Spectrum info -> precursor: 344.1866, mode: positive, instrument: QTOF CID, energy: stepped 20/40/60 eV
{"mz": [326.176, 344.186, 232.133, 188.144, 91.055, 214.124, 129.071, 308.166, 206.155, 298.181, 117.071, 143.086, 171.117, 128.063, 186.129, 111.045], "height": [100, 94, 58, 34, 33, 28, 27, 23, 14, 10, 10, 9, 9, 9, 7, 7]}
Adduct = [M+H]+
Formula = C20H25NO4
Fragments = 326.176 C20H24NO3+, 232.133 C14H18NO2+, 188.144 C13H18N+
Neutral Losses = H2O (water) to 326.176
Diagnostic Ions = 91.055 = benzyl/tropylium
Rdbe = 9
Smiles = c1cccc(CC2(CO)CCCN(C(=O)C3(C(=O)O)CC=CC3)C2)c1
